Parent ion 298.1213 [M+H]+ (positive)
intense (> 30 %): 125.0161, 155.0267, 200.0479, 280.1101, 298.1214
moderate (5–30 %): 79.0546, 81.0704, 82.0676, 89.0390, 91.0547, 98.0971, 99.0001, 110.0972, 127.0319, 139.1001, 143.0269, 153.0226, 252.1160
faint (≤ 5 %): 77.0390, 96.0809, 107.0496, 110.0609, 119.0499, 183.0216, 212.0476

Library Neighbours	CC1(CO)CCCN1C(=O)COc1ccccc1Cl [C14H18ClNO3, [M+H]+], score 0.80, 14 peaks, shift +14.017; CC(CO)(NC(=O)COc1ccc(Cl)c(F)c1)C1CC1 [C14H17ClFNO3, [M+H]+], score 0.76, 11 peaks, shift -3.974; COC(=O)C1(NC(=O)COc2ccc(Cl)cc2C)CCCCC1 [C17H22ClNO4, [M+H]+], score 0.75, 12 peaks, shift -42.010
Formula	C15H20ClNO3
Neutral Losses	H2O (water) to 280.1101
Smiles	Cc1cc(OCC(=O)NC2CCCC2CO)ccc1Cl
Instrument	Bruker timsTOF Pro 2
Collision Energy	20/40/60 eV combined
Ccs	173.0
